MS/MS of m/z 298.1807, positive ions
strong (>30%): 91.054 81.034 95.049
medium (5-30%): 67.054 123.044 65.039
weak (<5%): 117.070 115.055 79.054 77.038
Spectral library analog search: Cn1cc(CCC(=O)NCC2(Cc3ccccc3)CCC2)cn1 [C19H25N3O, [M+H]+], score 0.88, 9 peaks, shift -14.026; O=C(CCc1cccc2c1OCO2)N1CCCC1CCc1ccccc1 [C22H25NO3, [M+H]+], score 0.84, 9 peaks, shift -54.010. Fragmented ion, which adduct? [M+H]+. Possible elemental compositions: C19H23NO2 (+1.8 ppm), C16H27NO2S (-9.5 ppm), C12H28NO5P (+9.8 ppm); 19 CHNOPSFCl formulas within 10 ppm. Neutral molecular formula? C19H23NO2. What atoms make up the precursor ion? C19H24NO2+. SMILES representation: C1CCCC1(Cc1ccccc1)NC(=O)CCc1ccoc1. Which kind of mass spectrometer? Bruker timsTOF Pro 2. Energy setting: 60 eV. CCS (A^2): 166.2.
